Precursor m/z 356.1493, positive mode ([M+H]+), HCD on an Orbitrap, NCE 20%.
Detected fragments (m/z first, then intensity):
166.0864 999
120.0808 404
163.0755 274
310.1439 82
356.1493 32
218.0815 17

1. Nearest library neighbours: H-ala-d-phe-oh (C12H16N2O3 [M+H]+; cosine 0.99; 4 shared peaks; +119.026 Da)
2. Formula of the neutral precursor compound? C20H21NO5
3. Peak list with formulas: 310.1439 C19H20NO3+; 166.0864 C9H12NO2+; 163.0755 C10H11O2+; 120.0808 C8H10N+
4. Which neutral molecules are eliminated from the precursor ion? CH2O2 (formic acid (or H2O + CO)) to 310.1439
5. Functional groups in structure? carboxylic acid; amide; benzene ring
6. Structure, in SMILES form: O=C(Cc1ccc2c(c1)OCCCO2)NC(Cc1ccccc1)C(=O)O
